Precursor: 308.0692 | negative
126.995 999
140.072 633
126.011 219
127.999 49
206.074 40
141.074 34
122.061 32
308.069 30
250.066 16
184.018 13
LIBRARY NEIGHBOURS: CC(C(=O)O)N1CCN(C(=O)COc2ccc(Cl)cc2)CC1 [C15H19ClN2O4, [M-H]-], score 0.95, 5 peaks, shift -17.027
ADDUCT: [M-H]-
CANDIDATE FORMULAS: C15H16ClNO4 (-1.0 ppm), C9H16F4NO4P (+3.8 ppm), C13H13ClFN5O (-9.0 ppm); 57 CHNOPSFCl formulas within 10 ppm
FORMULA: C15H16ClNO4
SMILES: O=C(COc1ccc(Cl)cc1)NC1CC(C(=O)O)C2CC12
INSTRUMENT: Bruker timsTOF Pro 2
COLLISION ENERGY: 40 eV
CCS: 170.3
